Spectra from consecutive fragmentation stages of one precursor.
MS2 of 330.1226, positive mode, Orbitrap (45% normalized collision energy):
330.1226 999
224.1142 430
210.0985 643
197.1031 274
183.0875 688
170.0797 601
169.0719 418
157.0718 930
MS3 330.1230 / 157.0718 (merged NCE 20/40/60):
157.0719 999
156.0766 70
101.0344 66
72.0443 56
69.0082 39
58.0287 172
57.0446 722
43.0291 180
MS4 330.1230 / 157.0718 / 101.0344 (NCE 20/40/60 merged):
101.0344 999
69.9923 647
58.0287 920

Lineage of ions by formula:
C12H20N5O4S+, minus C7H11NO2S gives C5H9N4O2+, minus C2H4N2 gives C3H5N2O2+
ADDUCT: [M+H]+
FORMULA: C12H19N5O4S
NAME: 2-[4-(cyclopropanesulfonyl)piperazin-1-yl]-4,6-dimethoxy-1,3,5-triazine
SMILES: COc1nc(OC)nc(N2CCN(S(=O)(=O)C3CC3)CC2)n1
